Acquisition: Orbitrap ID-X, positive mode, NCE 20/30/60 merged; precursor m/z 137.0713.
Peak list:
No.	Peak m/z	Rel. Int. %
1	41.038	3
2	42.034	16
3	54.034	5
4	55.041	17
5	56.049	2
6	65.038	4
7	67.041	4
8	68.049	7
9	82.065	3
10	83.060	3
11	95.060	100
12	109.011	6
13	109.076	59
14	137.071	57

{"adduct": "[M+H-H2O]+", "neutral_losses": "CO (carbon monoxide) to 109.076", "formula": "C7H10N2O2", "smiles": "Cn1ccc(CCC(=O)O)n1"}
